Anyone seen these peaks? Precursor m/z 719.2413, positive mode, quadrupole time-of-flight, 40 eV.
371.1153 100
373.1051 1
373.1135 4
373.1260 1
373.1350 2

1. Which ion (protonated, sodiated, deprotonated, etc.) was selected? [2M+Na]+
2. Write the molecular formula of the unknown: C16H20N4O3S
3. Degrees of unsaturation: 9
